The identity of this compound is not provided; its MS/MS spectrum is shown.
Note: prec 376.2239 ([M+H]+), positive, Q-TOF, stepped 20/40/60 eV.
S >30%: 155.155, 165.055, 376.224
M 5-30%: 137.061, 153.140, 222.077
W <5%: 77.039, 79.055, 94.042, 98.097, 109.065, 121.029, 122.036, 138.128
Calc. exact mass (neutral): 375.2158
What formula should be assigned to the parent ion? C20H30N3O4+
For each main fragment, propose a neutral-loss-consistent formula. 222.077 C11H12NO4+; 165.055 C9H9O3+; 155.155 C9H19N2+; 153.140 C9H17N2+; 137.061 C8H9O2+; 77.039 C6H5+
Give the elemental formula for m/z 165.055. C9H9O3+
Name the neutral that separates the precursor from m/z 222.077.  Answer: C9H18N2
Motif-indicating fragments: 77.039 = phenyl
Top-ranked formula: C20H29N3O4
What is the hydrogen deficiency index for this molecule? 8
Key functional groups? amide; methoxy; tertiary amine; benzene ring; piperidine; piperazine
Substance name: 3,4-dimethoxy-N-(2-{3-methyl-octahydro-1H-pyrido[1,2-a]pyrazin-2-yl}-2-oxoethyl)benzamide
What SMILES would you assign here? COc1ccc(C(=O)NCC(=O)N2CC3CCCCN3CC2C)cc1OC
